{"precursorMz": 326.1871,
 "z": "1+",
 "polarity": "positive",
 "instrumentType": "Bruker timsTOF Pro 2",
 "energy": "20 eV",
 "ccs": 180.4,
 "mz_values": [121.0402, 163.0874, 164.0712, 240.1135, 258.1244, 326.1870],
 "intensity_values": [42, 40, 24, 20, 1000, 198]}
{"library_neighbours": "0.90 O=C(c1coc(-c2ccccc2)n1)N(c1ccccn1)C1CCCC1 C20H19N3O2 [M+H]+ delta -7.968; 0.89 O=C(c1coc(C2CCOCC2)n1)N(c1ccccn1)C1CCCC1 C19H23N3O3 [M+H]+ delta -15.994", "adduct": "[M+H]+", "candidate_formulas": "C19H23N3O2 (+2.4 ppm), C11H27N5O4S (+4.5 ppm), C15H29ClFNO3 (-6.7 ppm); 28 CHNOPSFCl formulas within 10 ppm", "formula": "C19H23N3O2", "fragments": "258.1244 C14H16N3O2+; 163.0874 C9H11N2O+; 121.0402 C6H5N2O+", "rdbe": "10", "smiles": "O=C(c1noc2c1CCCCC2)N(c1ccccn1)C1CCCC1", "name": "N-cyclopentyl-N-(pyridin-2-yl)-4H,5H,6H,7H,8H-cyclohepta[d][1,2]oxazole-3-carboxamide"}
